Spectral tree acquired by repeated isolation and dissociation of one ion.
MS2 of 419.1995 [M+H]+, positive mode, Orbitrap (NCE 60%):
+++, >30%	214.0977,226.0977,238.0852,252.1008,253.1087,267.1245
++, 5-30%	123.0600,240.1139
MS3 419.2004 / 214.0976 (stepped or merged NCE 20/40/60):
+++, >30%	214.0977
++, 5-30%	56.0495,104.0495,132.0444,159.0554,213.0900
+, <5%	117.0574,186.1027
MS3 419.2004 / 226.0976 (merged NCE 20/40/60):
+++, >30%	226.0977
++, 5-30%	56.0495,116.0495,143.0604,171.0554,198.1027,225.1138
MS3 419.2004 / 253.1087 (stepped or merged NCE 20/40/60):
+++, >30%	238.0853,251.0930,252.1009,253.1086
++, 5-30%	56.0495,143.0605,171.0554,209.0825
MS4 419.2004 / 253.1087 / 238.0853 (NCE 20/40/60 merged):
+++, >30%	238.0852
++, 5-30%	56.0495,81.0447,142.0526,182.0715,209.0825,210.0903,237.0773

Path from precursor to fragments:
C23H24FN6O+, minus C10H12FN3 gives C13H12N3O+
Identify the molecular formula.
C23H23FN6O
Structure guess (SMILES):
COc1nc(-c2cc(C)c(NC(C)c3ccc(F)cc3)nn2)ccc1-n1cnc(C)c1
